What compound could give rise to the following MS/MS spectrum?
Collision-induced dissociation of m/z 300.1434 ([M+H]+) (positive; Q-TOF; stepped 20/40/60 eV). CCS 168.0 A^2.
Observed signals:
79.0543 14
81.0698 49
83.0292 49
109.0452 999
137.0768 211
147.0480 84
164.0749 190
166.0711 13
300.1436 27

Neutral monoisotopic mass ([M+H]+): 300.1434 - 1.0073 = 299.1361 Da
Formula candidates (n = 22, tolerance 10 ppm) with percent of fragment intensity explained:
C13H16F3N5 +1.1 ppm, 100%
C15H22FNO2S +2.0 ppm, 100%
C15H19F2NO3 +9.4 ppm, 87%
Product-ion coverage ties C15H22FNO2S with C13H16F3N5; formula assigned as C15H22FNO2S (+2.0 ppm, RDBE 5).
Main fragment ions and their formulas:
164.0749 C6H14NO2S+, loss of C9H9F
147.0480 C6H11O2S+, loss of C9H12FN
137.0768 C9H10F+, loss of C6H13NO2S
109.0452 C7H6F+, loss of C8H17NO2S; fluorobenzyl
81.0698 C6H9+, loss of C9H14FNO2S
For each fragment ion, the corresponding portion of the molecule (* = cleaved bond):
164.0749 *NCC1CCS(=O)(=O)CC1
147.0480 *CC1CCS(=O)(=O)CC1
137.0768 *C(CC)c1ccccc1F
109.0452 *C(*)c1ccccc1F
Best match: 4-({[1-(2-fluorophenyl)propyl]amino}methyl)-1lambda6-thiane-1,1-dione (C15H22FNO2S), SMILES C(NC(CC)c1ccccc1F)C1CCS(=O)(=O)CC1
